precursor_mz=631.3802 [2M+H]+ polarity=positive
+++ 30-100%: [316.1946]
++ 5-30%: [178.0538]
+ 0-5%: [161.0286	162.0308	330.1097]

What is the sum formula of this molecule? C16H29NO3S
Which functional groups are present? amide; sulfone
Tentative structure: CC1(C)CC(NC(=O)CC2CCS(=O)(=O)C2)CC(C)(C)C1
MS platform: Bruker timsTOF Pro 2
Which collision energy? stepped 20/40/60 eV
CCS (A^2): 259.5
